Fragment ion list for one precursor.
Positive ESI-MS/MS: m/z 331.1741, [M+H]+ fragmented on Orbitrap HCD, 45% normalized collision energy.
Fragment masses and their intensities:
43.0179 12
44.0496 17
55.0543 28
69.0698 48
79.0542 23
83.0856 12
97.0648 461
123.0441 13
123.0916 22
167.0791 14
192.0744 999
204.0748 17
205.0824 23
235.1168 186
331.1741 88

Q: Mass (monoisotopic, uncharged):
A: 330.1667
Q: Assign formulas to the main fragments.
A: 235.1168 C9H14F3N4+; 192.0744 C7H9F3N3+; 97.0648 C6H9O+; 69.0698 C5H9+
Q: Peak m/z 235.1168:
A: C9H14F3N4+
Q: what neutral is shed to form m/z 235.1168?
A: C6H8O
Q: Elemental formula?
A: C15H21F3N4O
Q: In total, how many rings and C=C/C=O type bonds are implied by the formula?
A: 6
Q: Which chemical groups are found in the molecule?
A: amide, trifluoromethyl
Q: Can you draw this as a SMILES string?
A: CN(Cc1nnc2n1CC(C(F)(F)F)CC2)C(=O)C1CC1(C)C
